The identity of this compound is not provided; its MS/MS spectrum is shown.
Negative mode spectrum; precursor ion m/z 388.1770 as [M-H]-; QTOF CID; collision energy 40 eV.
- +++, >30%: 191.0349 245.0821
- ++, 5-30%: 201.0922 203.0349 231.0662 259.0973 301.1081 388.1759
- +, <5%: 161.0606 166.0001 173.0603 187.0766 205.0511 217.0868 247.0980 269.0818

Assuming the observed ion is [M-H]-, M is 388.1770 + 1.0073 = 389.1843 Da.
formula_candidates=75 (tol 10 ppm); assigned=C21H27NO6; error=+1.1 ppm; rdbe=9
Assigned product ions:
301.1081 C17H17O5-, loss of C4H9NO
259.0973 C15H15O4-, loss of C6H11NO2
245.0821 C14H13O4-, loss of C7H13NO2
201.0922 C13H13O2-, loss of C8H13NO4
191.0349 C10H7O4-, loss of C11H19NO2
Observed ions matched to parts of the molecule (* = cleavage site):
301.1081 *C(=O)CCC(C)=CCc1c(O)c2c(c(C)c1OC)COC2=O
259.0973 *CC(C)=CCc1c(O)c2c(c(C)c1OC)COC2=O
245.0821 *C(C)=CCc1c(O)c2c(c(C)c1OC)COC2=O
191.0349 *c1c(O)c2c(c(C)c1OC)COC2=O
Candidate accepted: COc1c(C)c2c(c(O)c1CC=C(C)CCC(=O)N1CC(C)(O)C1)C(=O)OC2, C21H27NO6.
